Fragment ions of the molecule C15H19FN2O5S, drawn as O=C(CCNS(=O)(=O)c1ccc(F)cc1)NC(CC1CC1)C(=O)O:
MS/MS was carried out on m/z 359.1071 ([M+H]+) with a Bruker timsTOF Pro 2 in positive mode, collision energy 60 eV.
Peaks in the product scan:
strong (> 30 %): 95.030 | medium (5–30 %): 75.023 / 84.082 / 123.036 / 158.992 | weak (≤ 5 %): 67.055 / 74.016
Ion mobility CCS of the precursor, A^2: 180.9
